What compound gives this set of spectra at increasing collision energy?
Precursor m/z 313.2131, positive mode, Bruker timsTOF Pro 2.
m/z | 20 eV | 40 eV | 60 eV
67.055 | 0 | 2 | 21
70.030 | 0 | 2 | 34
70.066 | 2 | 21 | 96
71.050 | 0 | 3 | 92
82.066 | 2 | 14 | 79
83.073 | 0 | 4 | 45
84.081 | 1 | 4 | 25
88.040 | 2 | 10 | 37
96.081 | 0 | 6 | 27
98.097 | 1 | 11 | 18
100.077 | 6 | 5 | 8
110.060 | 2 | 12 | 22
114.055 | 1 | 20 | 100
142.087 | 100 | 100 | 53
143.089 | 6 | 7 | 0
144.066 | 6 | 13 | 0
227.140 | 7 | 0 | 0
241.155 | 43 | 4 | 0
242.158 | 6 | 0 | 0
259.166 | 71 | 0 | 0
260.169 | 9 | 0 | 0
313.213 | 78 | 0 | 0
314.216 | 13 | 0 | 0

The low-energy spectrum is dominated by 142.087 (C7H12NO2+), the high-energy spectrum by 114.055 (C5H8NO2+).
- Precursor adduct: [M+H]+
- Major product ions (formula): 259.166 C12H23N2O4+; 241.155 C12H21N2O3+; 144.066 C6H10NO3+; 142.087 C7H12NO2+; 114.055 C5H8NO2+; 110.060 C6H8NO+; 98.097 C6H12N+; 96.081 C6H10N+
- Suggest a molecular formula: C16H28N2O4
- Write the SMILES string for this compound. COC1CCN(C(=O)N2CCOC(COCC3CC3)C2)CC1
